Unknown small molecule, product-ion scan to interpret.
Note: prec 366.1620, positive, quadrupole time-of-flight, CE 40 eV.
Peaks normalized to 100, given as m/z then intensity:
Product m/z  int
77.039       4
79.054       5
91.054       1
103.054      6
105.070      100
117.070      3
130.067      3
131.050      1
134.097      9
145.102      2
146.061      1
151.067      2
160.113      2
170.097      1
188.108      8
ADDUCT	[M+H]+
FORMULA	C21H20FN3O2
SMILES	Cc1ccc(-c2noc(C3CC(=O)N(CCc4ccccc4)C3)n2)cc1F
NAME	4-[3-(3-fluoro-4-methylphenyl)-1,2,4-oxadiazol-5-yl]-1-(2-phenylethyl)pyrrolidin-2-one
